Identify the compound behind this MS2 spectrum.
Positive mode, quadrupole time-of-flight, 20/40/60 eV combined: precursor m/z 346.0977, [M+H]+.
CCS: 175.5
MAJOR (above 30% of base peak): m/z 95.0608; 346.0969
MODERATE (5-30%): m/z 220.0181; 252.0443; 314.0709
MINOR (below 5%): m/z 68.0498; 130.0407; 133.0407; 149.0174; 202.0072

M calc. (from [M+H]+): 346.0977 - 1.0073 = 345.0904 Da
Accurate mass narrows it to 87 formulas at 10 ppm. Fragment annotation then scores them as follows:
C11H18ClF2N3O5 +0.3 ppm, 100%
C10H18F2N3O6P +0.9 ppm, 100%
C9H14F3N5O6 +2.3 ppm, 100%
C15H15N5O3S +2.5 ppm, 100%
C11H14F2N7O2P -3.0 ppm, 100%
Explained-intensity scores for C15H15N5O3S and C9H14F3N5O6 are indistinguishable; the molecular formula is C15H15N5O3S (+2.5 ppm, RDBE 11).
Can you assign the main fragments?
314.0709 C14H12N5O2S+, loss of methanol (CH4O)
252.0443 C10H10N3O3S+, loss of C5H6N2
220.0181 C9H6N3O2S+, loss of C6H10N2O
95.0608 C5H7N2+, loss of C10H9N3O3S
With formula C15H15N5O3S, the structure that explains the spectrum is COC(=O)c1cc(C)nc2nc(SCCc3cn[nH]c3)[nH]c(=O)c12.
